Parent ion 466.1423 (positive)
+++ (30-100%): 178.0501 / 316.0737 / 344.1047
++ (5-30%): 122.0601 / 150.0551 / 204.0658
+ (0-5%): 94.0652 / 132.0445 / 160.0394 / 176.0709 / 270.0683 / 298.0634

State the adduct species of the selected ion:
[M+H]+
Formula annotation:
C26H24ClNO5
Parent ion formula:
C26H25ClNO5+
What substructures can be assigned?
ester; ketone; benzene ring; aryl chloride
Deduced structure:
CCOC(=O)C1=C(C)NC2=C(C(=O)CC(c3ccc(Cl)cc3)C2)C1c1ccc2c(c1)OCO2
Which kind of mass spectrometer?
Orbitrap ID-X, MSn scans merged into one pseudo-MS2
Which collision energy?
merged NCE 15/20/40/60
